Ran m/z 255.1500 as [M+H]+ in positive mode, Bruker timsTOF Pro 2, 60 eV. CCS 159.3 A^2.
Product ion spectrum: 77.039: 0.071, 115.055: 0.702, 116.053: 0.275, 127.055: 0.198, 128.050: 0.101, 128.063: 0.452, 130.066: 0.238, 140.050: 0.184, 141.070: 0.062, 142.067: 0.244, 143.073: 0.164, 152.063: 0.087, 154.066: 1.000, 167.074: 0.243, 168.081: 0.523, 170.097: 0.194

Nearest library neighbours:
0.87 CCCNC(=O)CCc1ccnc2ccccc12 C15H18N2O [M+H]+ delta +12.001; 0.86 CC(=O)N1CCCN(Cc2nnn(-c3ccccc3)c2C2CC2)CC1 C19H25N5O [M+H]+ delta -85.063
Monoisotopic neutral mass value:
254.1419
Formula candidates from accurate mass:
C13H19FN2O2 (-1.3 ppm), C16H18N2O (+3.2 ppm), C14H23O2P (-3.3 ppm), C8H22N4O3S (+5.8 ppm), C11H24FO3P (-7.8 ppm); 13 CHNOPSFCl formulas within 10 ppm
Provide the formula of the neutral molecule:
C16H18N2O
Which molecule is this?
N-cyclopropyl-2-ethyl-4-methylquinoline-3-carboxamide
Resolved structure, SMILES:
c1ccc2nc(CC)c(C(=O)NC3CC3)c(C)c2c1
